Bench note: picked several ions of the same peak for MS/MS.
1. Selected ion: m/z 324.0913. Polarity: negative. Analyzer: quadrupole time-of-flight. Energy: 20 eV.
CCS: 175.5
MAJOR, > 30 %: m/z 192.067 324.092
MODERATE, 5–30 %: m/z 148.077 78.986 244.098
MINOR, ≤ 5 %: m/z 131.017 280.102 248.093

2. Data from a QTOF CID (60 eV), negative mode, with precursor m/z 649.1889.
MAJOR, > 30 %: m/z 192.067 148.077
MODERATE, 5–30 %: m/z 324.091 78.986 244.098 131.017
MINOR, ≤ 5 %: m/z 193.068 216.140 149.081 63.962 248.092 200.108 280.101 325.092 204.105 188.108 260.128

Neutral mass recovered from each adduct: 325.0986 from 324.0913 as [M-H]-; 325.0981 from 649.1889 as [2M-H]-.
{"formula": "C15H19NO5S", "fragments": "from the [2M-H]- precursor, 324.091 C15H18NO5S-; 244.098 C14H14NO3-; 192.067 C10H10NO3-; 148.077 C9H10NO-; 78.986 CH3O2S-", "smiles": "CC1(NC(=O)CCc2ccc(C(=O)O)cc2)CCS(=O)(=O)C1"}
